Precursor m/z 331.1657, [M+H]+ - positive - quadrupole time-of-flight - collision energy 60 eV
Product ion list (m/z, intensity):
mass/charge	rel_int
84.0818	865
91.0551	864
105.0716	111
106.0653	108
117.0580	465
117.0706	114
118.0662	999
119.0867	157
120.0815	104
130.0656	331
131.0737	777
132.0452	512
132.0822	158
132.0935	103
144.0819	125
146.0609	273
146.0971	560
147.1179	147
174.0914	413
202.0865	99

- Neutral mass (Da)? 330.1580
- Precursor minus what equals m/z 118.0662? C10H15NO4
- MolecularFormula: C18H22N2O4
- Unsaturation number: 9
- Compound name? 3-methyl-1-[1-(4-methylphenyl)-2-oxopyrrolidine-3-carbonyl]pyrrolidine-3-carboxylic acid
- Enter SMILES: C1N(C(=O)C2CCN(c3ccc(C)cc3)C2=O)CCC1(C)C(=O)O
